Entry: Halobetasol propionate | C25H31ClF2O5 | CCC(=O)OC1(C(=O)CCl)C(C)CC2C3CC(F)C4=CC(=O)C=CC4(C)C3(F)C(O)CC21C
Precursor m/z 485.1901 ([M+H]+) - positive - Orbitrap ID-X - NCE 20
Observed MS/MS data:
m/z (Th) | Relative | Annotation
121.065 | 100.0 | C8H9O+
133.101 | 34.7 | C10H13+
135.081 | 45.5 | C9H11O+
159.081 | 22.5 | C11H11O+
161.097 | 27.6 | C11H13O+
171.081 | 45.9 | 
185.073 | 32.5 | C10H14ClO+
187.076 | 33.2 | C12H11O2+
239.143 | 22.9 | 
261.128 | 76.7 | C16H18FO2+
275.144 | 45.4 | C17H20FO2+
276.152 | 35.3 | C17H21FO2+
277.160 | 33.0 | C17H22FO2+
279.140 | 41.6 | C16H20FO3+
289.160 | 23.0 | C18H22FO2+
293.155 | 21.4 | C17H22FO3+
299.144 | 25.6 | C19H20FO2+
317.156 | 37.4 | C16H23F2O4+
353.132 | 45.8 | C16H24ClF2O4+
371.144 | 25.9 | 
